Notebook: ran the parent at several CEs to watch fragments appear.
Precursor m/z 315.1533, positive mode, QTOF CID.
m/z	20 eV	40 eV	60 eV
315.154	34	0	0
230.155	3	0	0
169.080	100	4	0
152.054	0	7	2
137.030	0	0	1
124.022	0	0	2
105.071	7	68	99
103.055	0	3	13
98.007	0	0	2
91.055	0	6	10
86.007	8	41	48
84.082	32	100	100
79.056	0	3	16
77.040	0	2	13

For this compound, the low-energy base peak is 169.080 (C8H13N2S+) and the high-energy base peak is 84.082 (C5H10N+).
Precursor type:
[M+H]+
Q: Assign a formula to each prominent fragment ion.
169.080 C8H13N2S+, 105.071 C8H9+, 103.055 C8H7+, 86.007 C3H4NS+, 84.082 C5H10N+, 79.056 C6H7+, 77.040 C6H5+
Formula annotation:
C18H22N2OS
Identify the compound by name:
3-phenyl-1-[2-(1,3-thiazol-2-yl)piperidin-1-yl]butan-1-one
SMILES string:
CC(CC(=O)N1CCCCC1c1nccs1)c1ccccc1
